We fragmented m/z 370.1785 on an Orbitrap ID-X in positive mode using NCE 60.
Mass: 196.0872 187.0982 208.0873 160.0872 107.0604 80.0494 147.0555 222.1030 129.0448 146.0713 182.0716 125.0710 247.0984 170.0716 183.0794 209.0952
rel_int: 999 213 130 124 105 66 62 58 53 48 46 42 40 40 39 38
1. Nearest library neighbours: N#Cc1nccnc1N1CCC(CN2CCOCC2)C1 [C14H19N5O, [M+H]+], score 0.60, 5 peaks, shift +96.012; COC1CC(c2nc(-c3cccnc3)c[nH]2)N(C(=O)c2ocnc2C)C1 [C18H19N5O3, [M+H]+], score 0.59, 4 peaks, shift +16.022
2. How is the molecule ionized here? [M+H]+
3. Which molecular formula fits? C21H19N7
4. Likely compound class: Organoheterocyclic compounds > Diazanaphthalenes > Naphthyridines
5. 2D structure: Cc1ncc(C)n2nc(C3CC3c3nc4c5cccnc5ccn4c3C)nc12
